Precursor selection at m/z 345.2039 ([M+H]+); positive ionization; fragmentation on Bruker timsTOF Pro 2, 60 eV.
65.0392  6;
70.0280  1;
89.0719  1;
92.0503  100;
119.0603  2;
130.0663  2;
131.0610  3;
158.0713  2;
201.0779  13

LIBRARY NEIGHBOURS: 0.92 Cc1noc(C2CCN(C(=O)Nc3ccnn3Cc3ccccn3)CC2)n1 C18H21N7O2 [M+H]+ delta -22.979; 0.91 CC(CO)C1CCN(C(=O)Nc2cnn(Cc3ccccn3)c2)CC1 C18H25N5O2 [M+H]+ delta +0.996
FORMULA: C17H24N6O2
PRECURSOR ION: C17H25N6O2+
FRAGMENTS: 201.0779 C10H9N4O+, 92.0503 C6H6N+
NAME: N-tert-butyl-2-[({1-[(pyridin-2-yl)methyl]-1H-pyrazol-4-yl}carbamoyl)amino]propanamide
SMILES: n1(Cc2ccccn2)cc(NC(=O)NC(C)C(=O)NC(C)(C)C)cn1
